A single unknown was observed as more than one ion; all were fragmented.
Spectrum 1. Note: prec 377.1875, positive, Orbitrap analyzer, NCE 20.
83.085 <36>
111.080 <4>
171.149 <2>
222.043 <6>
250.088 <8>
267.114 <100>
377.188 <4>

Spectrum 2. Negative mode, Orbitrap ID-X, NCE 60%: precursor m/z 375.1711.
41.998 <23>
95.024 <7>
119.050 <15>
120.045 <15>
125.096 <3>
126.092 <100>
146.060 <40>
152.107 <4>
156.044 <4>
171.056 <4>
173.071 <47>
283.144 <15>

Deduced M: 376.1802 from 377.1875 as [M+H]+, 376.1784 from 375.1711 as [M-H]-.
Question: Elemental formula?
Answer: C20H25FN2O4
Question: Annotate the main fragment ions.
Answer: from the [M+H]+ precursor, 267.114 C13H16FN2O3+, 250.088 C13H13FNO3+, 111.080 C7H11O+, 83.085 C6H11+
Question: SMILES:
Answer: O=C(O)c1ccc(C(=O)N2CCC(NC(=O)C3CCCCC3)CC2)c(F)c1
